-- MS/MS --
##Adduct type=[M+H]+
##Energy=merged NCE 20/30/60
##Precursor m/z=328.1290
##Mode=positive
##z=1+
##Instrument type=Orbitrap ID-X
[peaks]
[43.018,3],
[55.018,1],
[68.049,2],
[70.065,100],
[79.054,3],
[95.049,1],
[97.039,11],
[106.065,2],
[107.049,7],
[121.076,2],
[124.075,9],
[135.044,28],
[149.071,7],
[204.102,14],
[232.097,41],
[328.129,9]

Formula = C17H17N3O4
Smiles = O=C(C1COc2ccccc2O1)N1CCC(Oc2cccnn2)C1
